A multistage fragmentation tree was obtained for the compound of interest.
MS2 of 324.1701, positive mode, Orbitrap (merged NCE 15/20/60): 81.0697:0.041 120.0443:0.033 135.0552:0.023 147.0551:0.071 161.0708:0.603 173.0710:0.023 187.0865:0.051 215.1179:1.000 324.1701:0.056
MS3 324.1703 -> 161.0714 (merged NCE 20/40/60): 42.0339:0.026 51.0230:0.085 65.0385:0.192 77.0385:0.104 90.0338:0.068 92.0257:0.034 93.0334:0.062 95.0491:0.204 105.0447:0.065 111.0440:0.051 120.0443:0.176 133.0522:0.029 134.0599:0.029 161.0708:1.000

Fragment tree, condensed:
C19H22N3O2+ -(C10H13NO)-> C9H9N2O+
1. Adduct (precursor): [M+H]+
2. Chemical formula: C19H21N3O2
3. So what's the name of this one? 2-(3-{[(2-methylpyridin-4-yl)oxy]methyl}piperidin-1-yl)-1,3-benzoxazole
4. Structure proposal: Cc1cc(OCC2CCCN(c3nc4ccccc4o3)C2)ccn1
